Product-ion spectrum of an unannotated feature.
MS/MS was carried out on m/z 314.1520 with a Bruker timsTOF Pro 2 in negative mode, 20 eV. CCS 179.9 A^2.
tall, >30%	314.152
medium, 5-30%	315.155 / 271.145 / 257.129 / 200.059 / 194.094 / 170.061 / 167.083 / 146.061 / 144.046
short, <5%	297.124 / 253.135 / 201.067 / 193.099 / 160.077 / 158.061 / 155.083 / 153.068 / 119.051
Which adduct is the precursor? [M-H]-
Neutral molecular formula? C17H21N3O3
Candidate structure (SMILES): CCC(C)C(NC(=O)Cc1cc(-c2ccccc2)on1)C(N)=O
